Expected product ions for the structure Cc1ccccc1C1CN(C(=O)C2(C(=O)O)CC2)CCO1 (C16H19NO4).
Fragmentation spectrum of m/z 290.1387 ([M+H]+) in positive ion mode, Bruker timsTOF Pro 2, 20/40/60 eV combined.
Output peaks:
95.013	255
113.024	430
157.050	228
160.113	409
178.123	999
204.103	247
272.129	400
290.139	687
